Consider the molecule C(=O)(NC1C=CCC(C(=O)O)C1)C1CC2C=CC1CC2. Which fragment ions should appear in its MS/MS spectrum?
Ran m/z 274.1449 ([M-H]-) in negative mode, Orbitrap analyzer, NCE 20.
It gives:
+++ [30-100%]: 230.1544 [C15H20NO-] / 274.1443 [C16H20NO3-]
++ [5-30%]: 150.0918 [C9H12NO-] / 152.1075 [C9H14NO-]
+ [0-5%]: 176.1080 [C11H14NO-] / 228.1389 [C15H18NO-]
